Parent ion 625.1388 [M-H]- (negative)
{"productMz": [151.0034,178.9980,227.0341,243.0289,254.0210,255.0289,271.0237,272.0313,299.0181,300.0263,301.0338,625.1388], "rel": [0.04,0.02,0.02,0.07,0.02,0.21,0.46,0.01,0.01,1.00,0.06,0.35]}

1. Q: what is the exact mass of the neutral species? 626.1483
2. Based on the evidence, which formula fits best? C27H30O17
3. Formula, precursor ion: C27H29O17-
4. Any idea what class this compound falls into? Flavonoid glycosides
5. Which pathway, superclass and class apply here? Shikimates and Phenylpropanoids / Flavonoids
6. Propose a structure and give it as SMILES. O=c1c(OC2OC(CO)C(O)C(O)C2OC2OC(CO)C(O)C(O)C2O)c(-c2ccc(O)c(O)c2)oc2cc(O)cc(O)c12
7. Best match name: Baimaside
8. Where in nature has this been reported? Equisetum arvense, Warburgia stuhlmannii, Thevetia peruviana, among others
9. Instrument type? Orbitrap ID-X
10. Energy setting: merged NCE 20/45/60
